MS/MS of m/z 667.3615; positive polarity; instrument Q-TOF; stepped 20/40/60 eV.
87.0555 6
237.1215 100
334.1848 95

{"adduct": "[2M+H]+", "formula": "C14H22F3N5O", "fragments": "334.1848 C14H23F3N5O+, 87.0555 C3H7N2O+", "smiles": "CCc1nncn1CCNC(=O)NC1CCCC(C(F)(F)F)C1"}
